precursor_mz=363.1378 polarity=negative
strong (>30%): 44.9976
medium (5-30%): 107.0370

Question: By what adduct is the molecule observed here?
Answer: [M+HCOO]-
Question: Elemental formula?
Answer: C17H22N2O2S
Question: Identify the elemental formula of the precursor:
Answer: C18H23N2O4S-
Question: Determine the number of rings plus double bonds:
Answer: 8
Question: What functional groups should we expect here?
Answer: urea; benzene ring; thiophene
Question: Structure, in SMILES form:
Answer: CCOc1ccc(NC(=O)NCC(C)(C)c2ccsc2)cc1
Question: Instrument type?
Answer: Orbitrap ID-X
Question: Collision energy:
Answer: 60% (normalized)
